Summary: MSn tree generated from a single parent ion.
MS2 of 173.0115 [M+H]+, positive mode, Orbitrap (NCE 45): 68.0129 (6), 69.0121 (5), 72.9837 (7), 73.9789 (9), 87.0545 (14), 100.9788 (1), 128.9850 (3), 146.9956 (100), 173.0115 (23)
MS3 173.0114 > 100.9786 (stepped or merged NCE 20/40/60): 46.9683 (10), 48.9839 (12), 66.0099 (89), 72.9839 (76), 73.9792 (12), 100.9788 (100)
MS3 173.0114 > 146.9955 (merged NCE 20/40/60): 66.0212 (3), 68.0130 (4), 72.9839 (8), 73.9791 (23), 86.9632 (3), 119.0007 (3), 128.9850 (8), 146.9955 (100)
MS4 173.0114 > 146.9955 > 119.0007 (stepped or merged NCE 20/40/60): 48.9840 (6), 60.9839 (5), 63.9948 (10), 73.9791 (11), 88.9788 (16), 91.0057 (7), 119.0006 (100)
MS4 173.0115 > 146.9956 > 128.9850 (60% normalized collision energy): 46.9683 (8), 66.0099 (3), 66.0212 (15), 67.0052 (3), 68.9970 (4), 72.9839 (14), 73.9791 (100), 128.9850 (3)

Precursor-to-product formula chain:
C6H6ClN2O2+ -(C2H2)-> C4H4ClN2O2+ -(CO)-> C3H4ClN2O+
C6H6ClN2O2+ -(C2H2)-> C4H4ClN2O2+ -(H2O)-> C4H2ClN2O+
Formula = C6H5ClN2O2
Class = Organooxygen compounds / Ethers
Smiles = Clc1cc2c(nn1)OCCO2
